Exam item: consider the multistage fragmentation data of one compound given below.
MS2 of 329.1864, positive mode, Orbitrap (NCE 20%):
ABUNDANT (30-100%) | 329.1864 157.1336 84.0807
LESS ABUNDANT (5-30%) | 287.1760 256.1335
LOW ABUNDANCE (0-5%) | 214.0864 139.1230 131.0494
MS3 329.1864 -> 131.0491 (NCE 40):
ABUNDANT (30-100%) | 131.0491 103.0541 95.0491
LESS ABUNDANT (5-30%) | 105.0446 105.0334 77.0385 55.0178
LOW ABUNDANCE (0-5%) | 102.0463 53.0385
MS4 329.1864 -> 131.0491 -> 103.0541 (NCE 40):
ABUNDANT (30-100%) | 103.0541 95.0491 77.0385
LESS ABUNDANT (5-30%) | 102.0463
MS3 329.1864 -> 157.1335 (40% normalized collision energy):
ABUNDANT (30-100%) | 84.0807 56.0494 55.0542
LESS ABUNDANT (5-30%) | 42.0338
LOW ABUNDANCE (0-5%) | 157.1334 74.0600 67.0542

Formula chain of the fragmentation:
C19H25N2O3+ -(C10H18N2O2)-> C9H7O+ -(CO)-> C8H7+
C19H25N2O3+ -(C11H8O2)-> C8H17N2O+
1. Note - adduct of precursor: [M+H]+
2. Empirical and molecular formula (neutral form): C19H24N2O3
3. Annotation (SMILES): CC(=O)N(C)C1CCN(C(=O)CCc2cc3ccccc3o2)CC1
4. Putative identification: N-{1-[3-(1-benzofuran-2-yl)propanoyl]piperidin-4-yl}-N-methylacetamide
